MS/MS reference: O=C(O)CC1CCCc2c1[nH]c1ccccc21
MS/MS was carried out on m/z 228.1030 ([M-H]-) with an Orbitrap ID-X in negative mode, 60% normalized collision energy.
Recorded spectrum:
- s 30-100%: 156.0816, 168.0816
- m 5-30%: 169.0896, 184.1129
- w 0-5%: 154.0661, 166.0660, 182.0608, 182.0972
